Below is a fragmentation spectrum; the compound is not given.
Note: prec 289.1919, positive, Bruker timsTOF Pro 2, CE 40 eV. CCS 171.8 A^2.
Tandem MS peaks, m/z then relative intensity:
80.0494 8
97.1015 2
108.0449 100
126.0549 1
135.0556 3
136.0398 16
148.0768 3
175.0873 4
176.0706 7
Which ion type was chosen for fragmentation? [M+H]+. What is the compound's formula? C17H24N2O2. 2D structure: Cc1cc(O)nc(C(=O)N(C2CCC(C)CC2)C2CC2)c1.
